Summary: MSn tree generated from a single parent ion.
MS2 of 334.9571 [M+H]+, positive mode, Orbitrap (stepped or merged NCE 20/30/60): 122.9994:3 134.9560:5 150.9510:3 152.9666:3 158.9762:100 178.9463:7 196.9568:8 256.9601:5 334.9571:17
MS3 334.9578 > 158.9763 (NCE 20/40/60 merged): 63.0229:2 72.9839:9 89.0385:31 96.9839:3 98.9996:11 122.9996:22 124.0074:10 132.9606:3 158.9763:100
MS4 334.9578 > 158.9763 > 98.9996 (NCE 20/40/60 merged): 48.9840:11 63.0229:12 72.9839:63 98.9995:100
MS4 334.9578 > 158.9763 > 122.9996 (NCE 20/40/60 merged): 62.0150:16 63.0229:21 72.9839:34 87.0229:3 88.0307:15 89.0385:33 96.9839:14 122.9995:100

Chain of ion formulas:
C12H10Cl3N2OS+ -(C5H5ClN2OS)-> C7H5Cl2+ -(C2HCl)-> C5H4Cl+
C12H10Cl3N2OS+ -(C5H5ClN2OS)-> C7H5Cl2+ -(ClH)-> C7H4Cl+
Composition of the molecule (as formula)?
C12H9Cl3N2OS
Q: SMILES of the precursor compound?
N(C(=O)CCl)=c1sccn1Cc1ccc(Cl)cc1Cl
